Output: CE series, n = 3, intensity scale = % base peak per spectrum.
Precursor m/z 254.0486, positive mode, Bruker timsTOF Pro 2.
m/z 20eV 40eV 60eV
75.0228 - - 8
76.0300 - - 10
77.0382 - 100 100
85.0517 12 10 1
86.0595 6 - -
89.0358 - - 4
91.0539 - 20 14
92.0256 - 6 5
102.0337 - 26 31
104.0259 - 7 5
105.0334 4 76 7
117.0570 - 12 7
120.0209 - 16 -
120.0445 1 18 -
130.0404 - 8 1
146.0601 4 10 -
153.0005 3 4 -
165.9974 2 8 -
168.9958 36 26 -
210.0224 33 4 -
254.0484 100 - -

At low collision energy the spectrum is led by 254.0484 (C11H12NO4S+); at high energy, 77.0382 (C6H5+) takes over.
Question: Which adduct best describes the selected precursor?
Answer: [M+H-CH3OH]+
Question: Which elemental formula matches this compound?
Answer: C12H15NO5S
Question: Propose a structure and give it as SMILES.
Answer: c1cccc(C(=O)OC)c1S(=O)(=O)N1CCOCC1
